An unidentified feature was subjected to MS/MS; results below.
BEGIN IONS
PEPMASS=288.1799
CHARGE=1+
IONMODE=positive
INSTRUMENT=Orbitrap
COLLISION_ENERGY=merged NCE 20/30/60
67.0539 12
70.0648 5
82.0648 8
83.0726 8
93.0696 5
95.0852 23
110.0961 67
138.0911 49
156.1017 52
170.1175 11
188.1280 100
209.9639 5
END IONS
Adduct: [M+H]+
Formula: C14H25NO5
Smiles: COC(C(C)C(=O)O)C1CCCN1C(=O)OC(C)(C)C
